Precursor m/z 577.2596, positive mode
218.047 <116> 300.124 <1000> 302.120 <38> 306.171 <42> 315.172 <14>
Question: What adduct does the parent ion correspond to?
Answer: [2M+Na]+
Question: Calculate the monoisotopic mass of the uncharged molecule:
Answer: 277.1348
Question: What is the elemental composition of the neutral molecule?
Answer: C12H23NO4S
Question: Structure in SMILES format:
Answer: COC(=O)C(C)CS(=O)(=O)N(C)C(C)C1(C)CC1
Question: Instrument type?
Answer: Bruker timsTOF Pro 2
Question: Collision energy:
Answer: 20/40/60 eV combined
Question: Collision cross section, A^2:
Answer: 230.8
